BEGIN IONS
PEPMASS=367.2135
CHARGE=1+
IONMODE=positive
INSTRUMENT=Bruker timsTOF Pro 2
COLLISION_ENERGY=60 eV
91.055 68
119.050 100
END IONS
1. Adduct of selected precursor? [M+H]+
2. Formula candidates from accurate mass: C18H27FN4O3 (-1.4 ppm), C21H26N4O2 (+1.8 ppm), C11H24F2N10O2 (+2.9 ppm), C16H24F2N8 (-8.1 ppm), C11H30N10S2 (-9.3 ppm); 42 CHNOPSFCl formulas within 10 ppm
3. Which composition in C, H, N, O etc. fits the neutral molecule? C21H26N4O2
4. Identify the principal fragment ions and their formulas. 119.050 C8H7O+; 91.055 C7H7+
5. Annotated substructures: amide, benzene ring, piperidine, pyrimidine
6. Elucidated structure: Cc1cc(CNC(=O)C2CCCCN2C(=O)c2ccccc2C)nc(C)n1
